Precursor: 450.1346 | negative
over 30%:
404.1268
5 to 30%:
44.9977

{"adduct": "[M+HCOO]-", "formula": "C22H20ClN5O", "neutral_losses": "CH2O2 (formic acid from the adduct) to 404.1268", "class": "Piperazines", "smiles": "C1CN(c2cccc(Cl)c2)C(=O)CN1Cc1cncn1Cc1ccc(C#N)cc1", "instrument": "Orbitrap ID-X", "collision_energy": "NCE 15%"}
